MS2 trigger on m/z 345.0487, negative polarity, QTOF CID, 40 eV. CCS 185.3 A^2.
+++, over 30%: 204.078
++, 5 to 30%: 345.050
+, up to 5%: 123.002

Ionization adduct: [M-H]-
Which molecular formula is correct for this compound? C15H14N4O2S2
Determine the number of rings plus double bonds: 11
What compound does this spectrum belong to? N-[5-(thiophen-3-yl)-1,3,4-thiadiazol-2-yl]-4H,5H,6H,7H,8H-furo[3,2-c]azepine-5-carboxamide
Canonical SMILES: O=C(Nc1nnc(-c2ccsc2)s1)N1CCCc2occc2C1
